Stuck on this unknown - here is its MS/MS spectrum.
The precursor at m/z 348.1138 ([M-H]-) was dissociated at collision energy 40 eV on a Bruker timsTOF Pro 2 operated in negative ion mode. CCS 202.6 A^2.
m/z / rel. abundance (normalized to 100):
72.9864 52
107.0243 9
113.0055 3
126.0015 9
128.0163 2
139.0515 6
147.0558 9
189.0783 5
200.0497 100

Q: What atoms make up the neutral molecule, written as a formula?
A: C15H19N5O3S
Q: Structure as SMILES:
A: N(C(=O)NCc1ncccc1C)c1nnc(CCCC(=O)OC)s1
